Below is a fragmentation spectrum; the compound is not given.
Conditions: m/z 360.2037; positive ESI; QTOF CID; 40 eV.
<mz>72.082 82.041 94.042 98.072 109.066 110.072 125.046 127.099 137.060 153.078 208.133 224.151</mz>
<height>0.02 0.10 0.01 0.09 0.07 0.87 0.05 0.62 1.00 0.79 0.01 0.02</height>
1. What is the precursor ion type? [M+H]+
2. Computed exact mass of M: 359.1957
3. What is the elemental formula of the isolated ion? C18H26N5O3+
4. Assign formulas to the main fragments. 153.078 C6H9N4O+, 137.060 C8H9O2+, 127.099 C5H11N4+, 125.046 C4H5N4O+, 110.072 C5H8N3+, 109.066 C7H9O+, 98.072 C4H8N3+, 82.041 C3H4N3+
5. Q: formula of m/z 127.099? C5H11N4+
6. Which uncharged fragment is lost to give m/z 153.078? C12H17NO2
7. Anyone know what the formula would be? C18H25N5O3
8. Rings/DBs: 9
9. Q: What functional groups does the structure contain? methoxy; urea; benzene ring
10. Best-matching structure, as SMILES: CCn1ncnc1CNC(=O)N1Cc2ccc(OC)cc2OC(C)(C)C1
